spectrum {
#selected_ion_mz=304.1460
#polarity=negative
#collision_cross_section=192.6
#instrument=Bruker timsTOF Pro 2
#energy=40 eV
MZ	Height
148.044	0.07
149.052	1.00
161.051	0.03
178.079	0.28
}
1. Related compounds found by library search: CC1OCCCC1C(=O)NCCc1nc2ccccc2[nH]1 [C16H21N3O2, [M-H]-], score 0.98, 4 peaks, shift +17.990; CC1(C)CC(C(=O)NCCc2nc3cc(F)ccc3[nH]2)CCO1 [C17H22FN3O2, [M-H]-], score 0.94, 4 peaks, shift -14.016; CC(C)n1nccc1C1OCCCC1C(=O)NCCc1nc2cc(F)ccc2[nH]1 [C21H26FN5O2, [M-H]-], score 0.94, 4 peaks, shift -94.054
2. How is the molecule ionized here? [M-H]-
3. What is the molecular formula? C16H20FN3O2
4. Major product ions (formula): 178.079 C9H9FN3-, 149.052 C8H6FN2-, 148.044 C8H5FN2-
5. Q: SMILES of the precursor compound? N(CCc1nc2cc(F)ccc2[nH]1)C(=O)C1CCCOC1C
